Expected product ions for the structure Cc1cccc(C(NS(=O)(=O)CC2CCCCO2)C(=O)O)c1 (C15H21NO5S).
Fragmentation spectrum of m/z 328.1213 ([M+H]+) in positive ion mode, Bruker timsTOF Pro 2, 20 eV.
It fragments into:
{81.071, 4%}, {93.071, 4%}, {105.071, 3%}, {120.081, 6%}, {121.066, 11%}
{149.061, 100%}, {282.116, 14%}
